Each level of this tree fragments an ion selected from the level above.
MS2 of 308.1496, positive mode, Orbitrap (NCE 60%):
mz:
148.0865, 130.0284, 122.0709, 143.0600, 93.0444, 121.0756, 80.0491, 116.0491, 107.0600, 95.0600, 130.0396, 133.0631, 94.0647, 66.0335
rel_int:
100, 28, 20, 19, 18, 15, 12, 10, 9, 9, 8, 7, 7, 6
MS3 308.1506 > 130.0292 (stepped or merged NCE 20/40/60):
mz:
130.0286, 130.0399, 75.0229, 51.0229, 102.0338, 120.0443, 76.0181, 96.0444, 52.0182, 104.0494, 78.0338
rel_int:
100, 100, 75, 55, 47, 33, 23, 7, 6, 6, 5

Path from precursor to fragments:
C17H18N5O+ -(C9H14N4)-> C8H4NO+
{"adduct": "[M+H]+", "formula": "C17H17N5O", "smiles": "Cc1ccc(N2CC(N(C)C(=O)c3ccc(C#N)cc3)C2)nn1"}
